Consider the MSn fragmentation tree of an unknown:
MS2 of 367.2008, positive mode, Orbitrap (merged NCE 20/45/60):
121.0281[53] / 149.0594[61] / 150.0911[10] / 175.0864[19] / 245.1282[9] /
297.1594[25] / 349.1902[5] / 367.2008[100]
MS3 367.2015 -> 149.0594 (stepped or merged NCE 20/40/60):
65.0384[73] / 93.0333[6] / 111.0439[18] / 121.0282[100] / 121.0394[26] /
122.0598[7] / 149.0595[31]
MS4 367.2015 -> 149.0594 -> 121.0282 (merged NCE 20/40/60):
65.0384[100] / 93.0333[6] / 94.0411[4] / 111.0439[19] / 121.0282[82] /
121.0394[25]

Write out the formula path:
C22H27N2O3+ -(C13H18N2O)-> C9H9O2+ -(C2H4)-> C7H5O2+
adduct: [M+H]+
formula: C22H26N2O3
smiles: CCOc1ccc(C(=O)Nc2ccc3c(c2)N(C(=O)C(C)C)CCC3)cc1
